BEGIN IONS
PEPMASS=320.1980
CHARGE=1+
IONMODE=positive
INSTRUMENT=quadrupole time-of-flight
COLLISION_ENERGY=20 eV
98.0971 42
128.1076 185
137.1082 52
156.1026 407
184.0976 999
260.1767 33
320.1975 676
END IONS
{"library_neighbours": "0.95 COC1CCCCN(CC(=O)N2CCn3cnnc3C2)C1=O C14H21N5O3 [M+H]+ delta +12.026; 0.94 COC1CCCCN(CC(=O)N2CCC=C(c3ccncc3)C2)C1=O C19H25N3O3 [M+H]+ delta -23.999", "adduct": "[M+H]+", "candidate_formulas": "C10H25N9OS (+1.4 ppm), C16H30ClNO3 (-2.2 ppm), C17H25N3O3 (+3.5 ppm); 18 CHNOPSFCl formulas within 10 ppm", "formula": "C17H25N3O3", "rdbe": "7", "smiles": "CCc1cnccc1CNC(=O)CN1CCCCC(OC)C1=O"}
